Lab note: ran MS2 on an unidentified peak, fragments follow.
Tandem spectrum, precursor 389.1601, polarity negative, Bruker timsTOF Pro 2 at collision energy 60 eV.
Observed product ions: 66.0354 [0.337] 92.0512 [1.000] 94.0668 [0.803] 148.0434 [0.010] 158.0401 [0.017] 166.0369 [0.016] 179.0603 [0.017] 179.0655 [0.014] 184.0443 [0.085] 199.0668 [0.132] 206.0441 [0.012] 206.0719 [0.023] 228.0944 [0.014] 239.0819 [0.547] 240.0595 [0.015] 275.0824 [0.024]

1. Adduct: [M-H]-
2. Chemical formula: C20H21F3N4O
3. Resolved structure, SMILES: Cc1cc(C)n(-c2ccc(CNC(=O)C3(C#N)CCCC3)c(C(F)(F)F)c2)n1
4. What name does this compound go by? 1-cyano-N-{[4-(3,5-dimethyl-1H-pyrazol-1-yl)-2-(trifluoromethyl)phenyl]methyl}cyclopentane-1-carboxamide
